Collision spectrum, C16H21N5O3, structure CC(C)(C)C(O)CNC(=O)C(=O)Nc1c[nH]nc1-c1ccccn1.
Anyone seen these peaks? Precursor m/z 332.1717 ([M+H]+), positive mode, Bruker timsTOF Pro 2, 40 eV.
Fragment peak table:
117.058/3 [C8H7N+] 131.061/7 [C8H7N2+] 161.083/8 [C8H9N4+] 187.062/100 [C9H7N4O+]
